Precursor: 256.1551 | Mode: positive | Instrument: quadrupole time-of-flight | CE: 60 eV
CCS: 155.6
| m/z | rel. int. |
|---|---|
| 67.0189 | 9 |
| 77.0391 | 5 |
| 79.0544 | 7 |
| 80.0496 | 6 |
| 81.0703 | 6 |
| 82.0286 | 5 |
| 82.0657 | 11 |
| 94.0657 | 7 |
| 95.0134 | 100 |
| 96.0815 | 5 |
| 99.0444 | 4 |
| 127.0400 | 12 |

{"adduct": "[M+H]+", "formula": "C13H21NO4", "smiles": "COC(=O)C1(C(=O)N2CCC(C)C(OC)C2)CC1", "name": "methyl 1-(3-methoxy-4-methylpiperidine-1-carbonyl)cyclopropane-1-carboxylate"}
